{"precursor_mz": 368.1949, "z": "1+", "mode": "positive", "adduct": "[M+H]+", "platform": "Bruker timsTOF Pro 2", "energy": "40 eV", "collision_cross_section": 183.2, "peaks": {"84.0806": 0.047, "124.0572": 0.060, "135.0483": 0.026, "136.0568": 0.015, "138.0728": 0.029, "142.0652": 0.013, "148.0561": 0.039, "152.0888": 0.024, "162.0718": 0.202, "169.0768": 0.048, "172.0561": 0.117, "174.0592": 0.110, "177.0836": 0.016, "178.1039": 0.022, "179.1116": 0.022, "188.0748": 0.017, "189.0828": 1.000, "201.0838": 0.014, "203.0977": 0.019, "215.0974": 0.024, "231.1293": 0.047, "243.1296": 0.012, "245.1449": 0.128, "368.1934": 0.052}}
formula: C19H24F3N3O
smiles: CC1(C)Cc2c(cnn2-c2ccc(F)cc2)CN(CCOCC(F)F)C1
